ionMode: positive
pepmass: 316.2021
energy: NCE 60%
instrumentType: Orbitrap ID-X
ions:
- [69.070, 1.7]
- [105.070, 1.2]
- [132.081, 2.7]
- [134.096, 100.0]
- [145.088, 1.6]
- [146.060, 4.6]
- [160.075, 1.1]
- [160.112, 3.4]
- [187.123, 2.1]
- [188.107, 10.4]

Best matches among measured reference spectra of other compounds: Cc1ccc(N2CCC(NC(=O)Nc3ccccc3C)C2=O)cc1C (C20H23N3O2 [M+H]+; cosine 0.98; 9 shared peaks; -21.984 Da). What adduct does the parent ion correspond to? [M+H]+. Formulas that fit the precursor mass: C18H25N3O2 (+0.5 ppm), C15H29ClF3N (+2.4 ppm), C13H28F3N3S (-2.5 ppm), C13H26ClN7 (+3.2 ppm), C13H25F4N3O (+4.6 ppm); 11 CHNOPSFCl formulas within 5 ppm. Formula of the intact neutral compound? C18H25N3O2. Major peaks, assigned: 188.107 C12H14NO+, 160.112 C11H14N+, 146.060 C9H8NO+, 134.096 C9H12N+. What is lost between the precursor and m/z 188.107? C6H12N2O. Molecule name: 1-CYCLOPENTYL-3-[1-(3,4-DIMETHYLPHENYL)-2-OXOPYRROLIDIN-3-YL]UREA. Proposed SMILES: Cc1ccc(N2CCC(NC(=O)NC3CCCC3)C2=O)cc1C.
